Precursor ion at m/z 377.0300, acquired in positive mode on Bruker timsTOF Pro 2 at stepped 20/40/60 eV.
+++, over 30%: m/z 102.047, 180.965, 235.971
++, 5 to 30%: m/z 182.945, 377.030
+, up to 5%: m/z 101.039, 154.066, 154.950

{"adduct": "[M+H]+", "formula": "C17H14BrFN2O2", "smiles": "COc1ccc(F)c(NCc2ncc(-c3ccccc3Br)o2)c1"}
